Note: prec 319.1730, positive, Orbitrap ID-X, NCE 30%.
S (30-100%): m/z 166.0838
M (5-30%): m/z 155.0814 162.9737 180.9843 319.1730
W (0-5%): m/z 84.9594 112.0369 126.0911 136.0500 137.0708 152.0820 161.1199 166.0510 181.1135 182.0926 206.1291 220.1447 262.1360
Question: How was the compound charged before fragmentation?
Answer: [M+H]+
Question: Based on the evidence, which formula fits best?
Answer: C14H21F3N4O
Question: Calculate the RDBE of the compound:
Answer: 5
Question: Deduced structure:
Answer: C(C)(C)n1ccc(C(=O)NC2CCCN(CC(F)(F)F)C2)n1
